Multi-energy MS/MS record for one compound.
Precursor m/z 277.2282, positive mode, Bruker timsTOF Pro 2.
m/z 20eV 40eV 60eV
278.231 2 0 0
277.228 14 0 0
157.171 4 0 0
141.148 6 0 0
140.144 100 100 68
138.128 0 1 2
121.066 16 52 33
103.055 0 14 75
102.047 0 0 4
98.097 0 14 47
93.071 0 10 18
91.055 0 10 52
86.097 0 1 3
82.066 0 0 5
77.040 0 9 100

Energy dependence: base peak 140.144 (C9H18N+) at low CE -> 77.040 (C6H5+) at high CE.
adduct	[M+H]+
fragments	140.144 C9H18N+, 121.066 C8H9O+, 103.055 C8H7+, 98.097 C6H12N+, 93.071 C7H9+, 91.055 C7H7+, 77.040 C6H5+
formula	C17H28N2O
smiles	CCCN1CCC(CNC(C)c2cccc(O)c2)CC1
